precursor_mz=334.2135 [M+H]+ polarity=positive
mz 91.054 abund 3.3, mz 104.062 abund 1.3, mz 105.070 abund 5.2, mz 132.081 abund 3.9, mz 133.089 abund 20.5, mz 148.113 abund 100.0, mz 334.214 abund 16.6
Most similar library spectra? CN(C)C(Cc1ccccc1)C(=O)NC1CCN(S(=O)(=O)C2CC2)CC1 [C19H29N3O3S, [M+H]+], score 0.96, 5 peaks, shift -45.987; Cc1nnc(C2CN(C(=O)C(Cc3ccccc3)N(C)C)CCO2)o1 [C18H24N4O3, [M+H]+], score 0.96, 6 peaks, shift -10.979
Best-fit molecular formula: C18H27N3O3
Record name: methyl 4-[2-(dimethylamino)-3-phenylpropanoyl]-1,4-diazepane-1-carboxylate
Which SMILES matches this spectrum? COC(=O)N1CCCN(C(=O)C(Cc2ccccc2)N(C)C)CC1
Instrument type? Bruker timsTOF Pro 2
Which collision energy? 20/40/60 eV combined
CCS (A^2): 171.3
